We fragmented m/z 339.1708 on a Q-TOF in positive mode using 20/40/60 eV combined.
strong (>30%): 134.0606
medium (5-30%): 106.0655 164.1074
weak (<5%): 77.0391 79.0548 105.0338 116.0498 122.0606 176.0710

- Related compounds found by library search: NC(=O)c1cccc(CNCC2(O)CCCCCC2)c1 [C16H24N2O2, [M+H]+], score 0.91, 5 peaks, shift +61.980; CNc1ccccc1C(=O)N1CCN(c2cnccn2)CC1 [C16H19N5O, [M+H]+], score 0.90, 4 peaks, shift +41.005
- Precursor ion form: [M+H]+
- Proposed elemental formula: C20H22N2O3
- What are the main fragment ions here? 164.1074 C10H14NO+, 134.0606 C8H8NO+, 106.0655 C7H8N+
- Tentative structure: CCC1CN(C(=O)Cc2ccccc2NC(C)=O)c2ccccc2O1
